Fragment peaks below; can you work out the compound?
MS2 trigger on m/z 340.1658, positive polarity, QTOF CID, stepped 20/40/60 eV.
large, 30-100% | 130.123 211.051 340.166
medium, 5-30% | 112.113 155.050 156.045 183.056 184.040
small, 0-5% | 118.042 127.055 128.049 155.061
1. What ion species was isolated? [M+H]+
2. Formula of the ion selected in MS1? C19H22N3O3+
3. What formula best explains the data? C19H21N3O3
4. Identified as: {1-[3-(1-benzofuran-2-yl)-1H-pyrazole-4-carbonyl]azepan-3-yl}methanol
5. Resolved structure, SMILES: O=C(c1c[nH]nc1-c1cc2ccccc2o1)N1CCCCC(CO)C1
